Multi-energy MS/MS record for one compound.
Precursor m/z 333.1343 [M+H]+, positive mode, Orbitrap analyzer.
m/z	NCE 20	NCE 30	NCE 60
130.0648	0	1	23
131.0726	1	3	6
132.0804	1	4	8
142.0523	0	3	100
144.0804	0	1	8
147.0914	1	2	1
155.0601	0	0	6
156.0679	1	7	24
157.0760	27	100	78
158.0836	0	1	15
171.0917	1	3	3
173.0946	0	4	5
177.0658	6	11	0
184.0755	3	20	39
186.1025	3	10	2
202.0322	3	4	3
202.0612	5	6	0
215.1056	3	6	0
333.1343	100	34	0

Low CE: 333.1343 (C19H17N4O2+) most intense. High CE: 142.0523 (C9H6N2+) most intense.
{"formula": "C19H16N4O2", "smiles": "Cn1cc(C=NNC(=O)COc2ccccc2C#N)c2ccccc21"}
